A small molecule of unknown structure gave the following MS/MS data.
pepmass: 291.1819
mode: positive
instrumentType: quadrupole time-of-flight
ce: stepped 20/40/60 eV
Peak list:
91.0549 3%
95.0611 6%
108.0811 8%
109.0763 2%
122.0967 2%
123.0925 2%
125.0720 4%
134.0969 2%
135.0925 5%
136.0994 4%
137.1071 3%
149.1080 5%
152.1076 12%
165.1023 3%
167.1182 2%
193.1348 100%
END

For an [M+H]+ ion, the uncharged species has mass 291.1819 - 1.0073 = 290.1746 Da.
11 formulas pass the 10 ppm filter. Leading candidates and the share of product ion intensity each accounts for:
C8H22N10S -1.2 ppm, 96%
C15H22N4O2 +1.2 ppm, 100%
C12H23FN4O3 -2.7 ppm, 89%
C8H19FN10O +6.5 ppm, 100%
Candidate C15H22N4O2 preferred (+1.2 ppm, RDBE 7); candidates such as C8H19FN10O achieve the same coverage only with more heteroatom kinds.
Explained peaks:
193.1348 C11H17N2O+, loss of C4H6N2O
165.1023 C9H13N2O+, loss of C6H10N2O
149.1080 C9H13N2+, loss of C6H10N2O2
137.1071 C8H13N2+, loss of C7H10N2O2
136.0994 C8H12N2+, loss of C7H11N2O2
135.0925 C8H11N2+, loss of C7H12N2O2
125.0720 C6H9N2O+, loss of C9H14N2O
95.0611 C5H7N2+, loss of C10H16N2O2
Annotation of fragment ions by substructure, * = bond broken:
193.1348 *C(C)c1cc(C2CCOCC2)nn1C
165.1023 *c1cc(C2CCOCC2)nn1C
125.0720 *C(C)NCc1ccon1
Conclusion: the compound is CC(NCc1ccon1)c1cc(C2CCOCC2)nn1C, formula C15H22N4O2.
